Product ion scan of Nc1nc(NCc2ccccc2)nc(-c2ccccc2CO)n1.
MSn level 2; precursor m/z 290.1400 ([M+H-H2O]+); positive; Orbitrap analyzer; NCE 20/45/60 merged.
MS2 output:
290.1405(702) (C17H16N5+)|158.0712(76) (C9H8N3+)|133.0759(146)|91.0540(1000) (C7H7+)
